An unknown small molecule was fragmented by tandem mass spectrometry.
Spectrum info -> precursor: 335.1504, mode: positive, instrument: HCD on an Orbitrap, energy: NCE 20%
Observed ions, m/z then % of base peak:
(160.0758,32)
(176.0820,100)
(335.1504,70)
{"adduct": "[M+H]+", "neutral_mass": "334.1430", "fragments": "176.0820 C9H10N3O+, 160.0758 C10H10NO+", "formula": "C19H18N4O2", "smiles": "Cc1ccc2ncc(C(=O)NC(C)c3ccc4c(c3)CC(=O)N4)n2c1"}
